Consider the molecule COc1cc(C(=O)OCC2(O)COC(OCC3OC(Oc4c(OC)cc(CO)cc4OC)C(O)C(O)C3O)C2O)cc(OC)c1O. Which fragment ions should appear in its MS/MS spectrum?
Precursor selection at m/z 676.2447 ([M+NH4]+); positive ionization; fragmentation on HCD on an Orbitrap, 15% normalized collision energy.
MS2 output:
big peaks (above 30% of base peak): 211.060 [C10H11O5+] 263.091 [C14H15O5+] 277.071 [C14H13O6+] 295.082 [C14H15O7+] 313.092 [C14H17O8+]
mid-size peaks (5-30%): 97.028 [C5H5O2+] 181.050 [C9H9O4+] 185.081 [C9H13O4+] 199.060 [C9H11O5+] 271.082 [C12H15O7+] 461.144
small peaks (below 5%): 281.102 [C14H17O6+]
